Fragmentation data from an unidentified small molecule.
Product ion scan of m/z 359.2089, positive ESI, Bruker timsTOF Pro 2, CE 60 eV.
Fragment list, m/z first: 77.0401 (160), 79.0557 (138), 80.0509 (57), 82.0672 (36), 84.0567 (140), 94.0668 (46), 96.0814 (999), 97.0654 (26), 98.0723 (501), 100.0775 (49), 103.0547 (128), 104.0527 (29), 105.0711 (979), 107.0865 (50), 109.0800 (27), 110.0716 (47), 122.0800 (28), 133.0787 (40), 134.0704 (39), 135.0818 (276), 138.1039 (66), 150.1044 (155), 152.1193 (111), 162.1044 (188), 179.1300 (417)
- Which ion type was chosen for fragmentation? [M+H]+
- Formula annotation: C19H26N4O3
- Canonical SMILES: COc1ccc(C)cc1CC(=O)N1CCCC(O)(Cc2nncn2C)C1
